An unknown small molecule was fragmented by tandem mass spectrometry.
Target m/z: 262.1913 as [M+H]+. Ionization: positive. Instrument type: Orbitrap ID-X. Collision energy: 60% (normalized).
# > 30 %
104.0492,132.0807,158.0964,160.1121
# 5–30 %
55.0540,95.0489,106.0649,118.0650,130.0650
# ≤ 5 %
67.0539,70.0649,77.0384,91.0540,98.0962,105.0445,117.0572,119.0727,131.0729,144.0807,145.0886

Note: [M+H]+ assumed; M = 262.1913 - 1.0073 = 261.1840 Da.
How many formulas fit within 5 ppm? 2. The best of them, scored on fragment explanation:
C15H23N3O -0.3 ppm, 100%
C12H24FN3O2 -4.7 ppm, 5%
Taking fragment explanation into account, C15H23N3O ranks highest (-0.3 ppm; RDBE 6).
Main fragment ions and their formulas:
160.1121 C11H14N+, loss of C4H10N2O
158.0964 C11H12N+, loss of C4H12N2O
132.0807 C9H10N+, loss of C6H14N2O
130.0650 C9H8N+, loss of C6H16N2O
118.0650 C8H8N+, loss of C7H16N2O
106.0649 C7H8N+, loss of C8H16N2O
104.0492 C7H6N+, loss of C8H18N2O
95.0489 C6H7O+, loss of C9H17N3
55.0540 C4H7+, loss of C11H17N3O
Pieces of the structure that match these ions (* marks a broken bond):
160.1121 *C1CCCN(c2ccccc2)C1
158.0964 *C1CCCN(c2ccccc2)C1
Output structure N1(c2ccccc2)CCCC(N(C)C(=O)NCC)C1, formula C15H23N3O.
